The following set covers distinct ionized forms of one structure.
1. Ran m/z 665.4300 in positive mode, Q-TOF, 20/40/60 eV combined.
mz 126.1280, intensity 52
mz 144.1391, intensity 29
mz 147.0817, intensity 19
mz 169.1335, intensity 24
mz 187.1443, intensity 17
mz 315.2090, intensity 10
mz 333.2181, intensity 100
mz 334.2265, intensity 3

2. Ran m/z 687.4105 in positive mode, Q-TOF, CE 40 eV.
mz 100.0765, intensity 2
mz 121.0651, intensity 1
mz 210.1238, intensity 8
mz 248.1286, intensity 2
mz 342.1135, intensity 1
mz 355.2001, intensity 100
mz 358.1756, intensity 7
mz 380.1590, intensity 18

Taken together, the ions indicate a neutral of 332.2114 from 665.4300 as [2M+H]+, 332.2106 from 687.4105 as [2M+Na]+.
{"formula": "C19H28N2O3", "fragments": "from the [2M+H]+ precursor, 333.2181 C19H29N2O3+; 169.1335 C9H17N2O+; 147.0817 C10H11O+; 144.1391 C8H18NO+; 126.1280 C8H16N+", "smiles": "COc1cccc2c1CCC2NC(=O)N1CC(C)(C)OC(C)(C)C1"}
